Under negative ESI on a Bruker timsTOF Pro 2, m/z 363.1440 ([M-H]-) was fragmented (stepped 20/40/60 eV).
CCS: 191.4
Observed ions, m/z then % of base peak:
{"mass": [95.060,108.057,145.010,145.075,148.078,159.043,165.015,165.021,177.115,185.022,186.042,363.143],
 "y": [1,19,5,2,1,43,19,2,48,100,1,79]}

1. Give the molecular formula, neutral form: C18H19F3N4O
2. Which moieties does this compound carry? amide, aniline nitrogen, benzene ring, piperazine, pyrimidine, trifluoromethyl
3. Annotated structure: Cc1nccc(N2CCN(C(=O)Cc3cccc(C(F)(F)F)c3)CC2)n1
